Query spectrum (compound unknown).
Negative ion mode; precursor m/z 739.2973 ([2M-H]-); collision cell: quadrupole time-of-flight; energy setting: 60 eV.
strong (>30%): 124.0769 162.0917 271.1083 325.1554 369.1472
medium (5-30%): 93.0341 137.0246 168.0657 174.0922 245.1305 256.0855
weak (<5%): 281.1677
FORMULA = C20H22N2O5
GROUPS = carboxylic acid; amide; lactam; benzene ring; furan
NAME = 2-methyl-5-({N-methyl-1-[1-(4-methylphenyl)-2-oxopyrrolidin-3-yl]formamido}methyl)furan-3-carboxylic acid
SMILES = Cc1ccc(N2CCC(C(=O)N(C)Cc3cc(C(=O)O)c(C)o3)C2=O)cc1
